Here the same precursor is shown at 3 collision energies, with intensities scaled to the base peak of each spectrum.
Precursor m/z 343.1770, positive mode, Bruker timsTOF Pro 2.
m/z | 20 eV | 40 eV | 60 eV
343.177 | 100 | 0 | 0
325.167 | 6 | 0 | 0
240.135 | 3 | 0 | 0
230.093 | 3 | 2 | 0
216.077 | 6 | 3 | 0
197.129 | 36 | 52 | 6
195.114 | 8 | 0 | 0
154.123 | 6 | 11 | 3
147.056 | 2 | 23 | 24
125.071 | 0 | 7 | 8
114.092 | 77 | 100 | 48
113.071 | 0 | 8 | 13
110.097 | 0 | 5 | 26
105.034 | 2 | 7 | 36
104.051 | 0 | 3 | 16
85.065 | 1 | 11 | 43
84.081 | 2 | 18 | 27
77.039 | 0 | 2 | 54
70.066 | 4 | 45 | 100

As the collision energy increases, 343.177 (C18H23N4O3+) gives way to 70.066 (C4H8N+) as the dominant ion.
How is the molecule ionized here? [M+H]+
MolecularFormula: C18H22N4O3
Structure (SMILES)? O=C(NCC1CCN1C1CCOCC1)c1nnc(-c2ccccc2)o1
What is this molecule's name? N-{[1-(oxan-4-yl)azetidin-2-yl]methyl}-5-phenyl-1,3,4-oxadiazole-2-carboxamide
